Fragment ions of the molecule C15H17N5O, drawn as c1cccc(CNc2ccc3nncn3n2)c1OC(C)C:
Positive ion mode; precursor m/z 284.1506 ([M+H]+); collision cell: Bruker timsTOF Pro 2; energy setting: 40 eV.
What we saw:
**abundant (over 30%)** 107.050 [C7H7O+],121.052 [C5H5N4+],136.062 [C5H6N5+]
**less abundant (5 to 30%)** 77.039 [C6H5+],79.055 [C6H7+],148.062 [C6H6N5+]
**low abundance (up to 5%)** 91.055 [C7H7+],93.058 [C6H7N+]
